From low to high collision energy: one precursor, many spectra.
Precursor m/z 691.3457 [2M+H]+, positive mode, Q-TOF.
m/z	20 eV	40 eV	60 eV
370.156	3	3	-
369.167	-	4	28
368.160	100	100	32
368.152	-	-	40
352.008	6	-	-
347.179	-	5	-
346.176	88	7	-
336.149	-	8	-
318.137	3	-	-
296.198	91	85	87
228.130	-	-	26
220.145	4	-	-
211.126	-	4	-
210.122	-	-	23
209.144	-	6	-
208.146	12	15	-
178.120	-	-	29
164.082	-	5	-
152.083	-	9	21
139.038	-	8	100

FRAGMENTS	346.176 C18H24N3O4+; 208.146 C11H18N3O+; 152.083 C7H10N3O+; 139.038 C7H7O3+
FORMULA	C18H23N3O4
SMILES	Cc1oc(CNC(=O)c2cc(C3CC3)n(C(C)(C)C)n2)cc1C(=O)O
NAME	5-{[(1-tert-butyl-5-cyclopropyl-1H-pyrazol-3-yl)formamido]methyl}-2-methylfuran-3-carboxylic acid
